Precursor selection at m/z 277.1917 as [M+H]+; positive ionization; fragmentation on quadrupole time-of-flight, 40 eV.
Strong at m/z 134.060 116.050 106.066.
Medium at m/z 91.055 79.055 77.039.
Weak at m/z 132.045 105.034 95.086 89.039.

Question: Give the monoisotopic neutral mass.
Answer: 276.1838
Question: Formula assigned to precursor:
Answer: C16H25N2O2+
Question: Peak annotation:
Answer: 134.060 C8H8NO+; 116.050 C8H6N+; 106.066 C7H8N+
Question: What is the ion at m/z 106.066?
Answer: C7H8N+
Question: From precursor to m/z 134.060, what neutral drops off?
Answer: C8H17NO
Question: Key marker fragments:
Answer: 77.039 = phenyl
Question: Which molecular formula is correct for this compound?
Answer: C16H24N2O2
Question: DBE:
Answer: 6
Question: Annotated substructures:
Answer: amide, methoxy, aniline nitrogen, benzene ring
Question: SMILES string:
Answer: CNc1ccccc1C(=O)NC1CC(C)(OC)C1(C)C
